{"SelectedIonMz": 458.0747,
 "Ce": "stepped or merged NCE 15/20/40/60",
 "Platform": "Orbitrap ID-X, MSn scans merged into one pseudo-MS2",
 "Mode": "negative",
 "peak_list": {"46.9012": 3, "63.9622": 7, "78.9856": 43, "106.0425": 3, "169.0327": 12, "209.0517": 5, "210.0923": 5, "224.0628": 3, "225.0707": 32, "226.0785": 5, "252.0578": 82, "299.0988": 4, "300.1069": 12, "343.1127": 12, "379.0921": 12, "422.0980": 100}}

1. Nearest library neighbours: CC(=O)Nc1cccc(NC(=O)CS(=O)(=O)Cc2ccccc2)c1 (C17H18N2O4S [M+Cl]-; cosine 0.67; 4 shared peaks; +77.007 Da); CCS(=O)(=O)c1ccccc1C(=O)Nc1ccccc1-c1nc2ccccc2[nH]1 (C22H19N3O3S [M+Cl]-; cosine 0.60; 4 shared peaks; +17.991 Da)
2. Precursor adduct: [M+Cl]-
3. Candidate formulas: C22H18FN3O3S (0.0 ppm), C16H17F4N3O6 (-0.1 ppm), C33H13N (+1.2 ppm), C17H21N5O4S2 (+4.3 ppm), C15H31Cl2NO4S2 (-4.4 ppm); 109 CHNOPSFCl formulas within 5 ppm
4. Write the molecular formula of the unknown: C22H18FN3O3S
5. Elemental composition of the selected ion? C22H18ClFN3O3S-
6. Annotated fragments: 422.0980 C22H17FN3O3S-; 343.1127 C21H14FN3O-; 252.0578 C14H7FN3O-; 226.0785 C13H9FN3-; 209.0517 C13H6FN2-; 169.0327 C8H9O2S-; 78.9856 CH3O2S-; 63.9622 O2S-
7. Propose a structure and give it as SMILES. O=S(C)(=O)c1ccc(C)c(C(=O)Nc2ccc(-c3nc4c(F)cccc4[nH]3)cc2)c1
8. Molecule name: N-[4-(4-fluoro-1H-1,3-benzodiazol-2-yl)phenyl]-5-methanesulfonyl-2-methylbenzamide
